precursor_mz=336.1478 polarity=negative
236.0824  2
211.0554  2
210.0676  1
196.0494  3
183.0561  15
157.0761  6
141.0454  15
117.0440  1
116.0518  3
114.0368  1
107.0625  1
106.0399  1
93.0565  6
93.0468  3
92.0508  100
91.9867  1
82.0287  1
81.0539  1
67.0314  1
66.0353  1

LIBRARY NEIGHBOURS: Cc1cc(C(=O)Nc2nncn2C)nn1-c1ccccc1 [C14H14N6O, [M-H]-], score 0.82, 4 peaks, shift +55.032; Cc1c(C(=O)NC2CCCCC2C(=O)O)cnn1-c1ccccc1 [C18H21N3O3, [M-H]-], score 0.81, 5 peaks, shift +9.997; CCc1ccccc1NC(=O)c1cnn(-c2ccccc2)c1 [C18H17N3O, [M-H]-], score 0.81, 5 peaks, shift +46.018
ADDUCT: [M-H]-
FORMULA: C18H19N5O2
FRAGMENTS: 183.0561 C11H7N2O-; 157.0761 C10H9N2-; 141.0454 C9H5N2-; 92.0508 C6H6N-
SMILES: Cc1c(C(=O)NC2CC(O)C2n2cccn2)cnn1-c1ccccc1
INSTRUMENT: Bruker timsTOF Pro 2
COLLISION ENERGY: 60 eV
CCS: 184.7
